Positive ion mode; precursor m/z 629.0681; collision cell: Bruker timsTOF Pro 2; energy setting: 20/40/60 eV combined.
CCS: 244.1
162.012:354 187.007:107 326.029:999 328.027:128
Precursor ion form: [2M+Na]+. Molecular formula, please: C15H13NO2S2. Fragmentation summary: 326.029 C15H13NNaO2S2+, 162.012 C7H7NaOS+. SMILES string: Cc1cccc(S(=O)Cc2ncc(-c3cccs3)o2)c1. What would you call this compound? 2-[(3-methylbenzenesulfinyl)methyl]-5-(thiophen-2-yl)-1,3-oxazole.
